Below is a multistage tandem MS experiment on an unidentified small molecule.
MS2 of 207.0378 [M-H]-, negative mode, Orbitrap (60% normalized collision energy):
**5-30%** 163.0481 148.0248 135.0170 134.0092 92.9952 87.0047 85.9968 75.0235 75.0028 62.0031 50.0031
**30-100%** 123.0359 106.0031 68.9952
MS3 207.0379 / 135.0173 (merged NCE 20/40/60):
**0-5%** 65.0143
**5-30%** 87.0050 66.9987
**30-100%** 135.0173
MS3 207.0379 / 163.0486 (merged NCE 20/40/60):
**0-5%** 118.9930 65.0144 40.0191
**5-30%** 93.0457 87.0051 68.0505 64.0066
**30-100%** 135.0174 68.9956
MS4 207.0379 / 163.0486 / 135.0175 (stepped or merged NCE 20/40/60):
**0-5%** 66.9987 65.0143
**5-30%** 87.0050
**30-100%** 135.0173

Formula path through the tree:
C7H6F3N2O2-, minus C3H4O2 gives C4H2F3N2-
C7H6F3N2O2-, minus CO2 gives C6H6F3N2-, minus C2H4 gives C4H2F3N2-
{"formula": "C7H7F3N2O2", "smiles": "CCn1ncc(C(=O)O)c1C(F)(F)F"}
